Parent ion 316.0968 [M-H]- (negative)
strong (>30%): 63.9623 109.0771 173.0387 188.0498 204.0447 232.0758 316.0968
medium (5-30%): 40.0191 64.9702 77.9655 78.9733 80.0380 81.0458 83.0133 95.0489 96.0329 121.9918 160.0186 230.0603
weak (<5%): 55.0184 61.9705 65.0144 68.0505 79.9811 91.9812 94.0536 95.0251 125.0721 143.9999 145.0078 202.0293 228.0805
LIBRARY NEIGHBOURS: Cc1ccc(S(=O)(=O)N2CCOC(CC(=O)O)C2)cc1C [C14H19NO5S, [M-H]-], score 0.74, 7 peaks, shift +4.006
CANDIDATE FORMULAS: C14H16N5O2P (-0.3 ppm), C12H19N3O5S (-1.5 ppm), C12H25ClFNOS2 (-3.0 ppm), C14H20ClNO5 (+3.4 ppm); 28 CHNOPSFCl formulas within 5 ppm
FORMULA: C12H19N3O5S
FRAGMENTS: 232.0758 C8H14N3O3S-; 204.0447 C6H10N3O3S-; 188.0498 C6H10N3O2S-; 173.0387 C6H9N2O2S-; 160.0186 C4H6N3O2S-; 109.0771 C6H9N2-; 77.9655 NO2S-; 63.9623 O2S-
SMILES: CCn1cc(S(=O)(=O)N2CCOC(CC(=O)O)C2)nc1C
INSTRUMENT: Orbitrap ID-X, MSn scans merged into one pseudo-MS2
COLLISION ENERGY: merged NCE 20/30/40/60
